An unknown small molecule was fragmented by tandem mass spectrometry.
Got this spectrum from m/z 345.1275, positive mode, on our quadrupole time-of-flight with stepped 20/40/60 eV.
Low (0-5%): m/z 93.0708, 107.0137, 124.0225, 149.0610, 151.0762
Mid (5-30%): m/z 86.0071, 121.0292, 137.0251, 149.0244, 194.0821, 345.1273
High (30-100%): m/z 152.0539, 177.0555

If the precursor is [M+H]+, then M = 345.1275 - 1.0073 = 344.1202 Da.
Mass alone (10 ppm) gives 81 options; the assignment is C18H20N2O3S, error +2.2 ppm, RDBE 10.
Identify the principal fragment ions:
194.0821 C10H12NO3+, loss of C8H9NS
177.0555 C10H9O3+, loss of C8H12N2S
152.0539 C8H10NS+, loss of C10H11NO3
149.0244 C8H5O3+, loss of C10H16N2S
121.0292 C7H5O2+, loss of C11H16N2OS
107.0137 C6H3O2+, loss of C12H18N2OS
86.0071 C3H4NS+, loss of C15H17NO3
Answer: C18H20N2O3S, O=C(NC1(c2nccs2)CCCC1)c1ccc2c(c1)OCCCO2
